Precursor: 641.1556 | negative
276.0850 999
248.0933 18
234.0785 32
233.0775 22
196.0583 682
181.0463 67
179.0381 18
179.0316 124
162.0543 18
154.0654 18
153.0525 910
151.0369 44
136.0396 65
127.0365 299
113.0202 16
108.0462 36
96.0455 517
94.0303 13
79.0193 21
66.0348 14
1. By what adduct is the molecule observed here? [2M-H]-
2. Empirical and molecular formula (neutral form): C16H13F2NO4
3. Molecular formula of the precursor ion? C32H25F4N2O8-
4. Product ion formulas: 196.0583 C10H8F2NO-; 179.0316 C10H5F2O-; 153.0525 C9H7F2-; 127.0365 C7H5F2-; 96.0455 C5H6NO-
5. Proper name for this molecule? 5-({[2-(3,4-difluorophenyl)cyclopropyl]formamido}methyl)furan-2-carboxylic acid
6. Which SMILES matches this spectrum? O=C(O)c1ccc(CNC(=O)C2CC2c2ccc(F)c(F)c2)o1
7. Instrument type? Bruker timsTOF Pro 2
8. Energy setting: 60 eV
9. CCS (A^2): 247.1
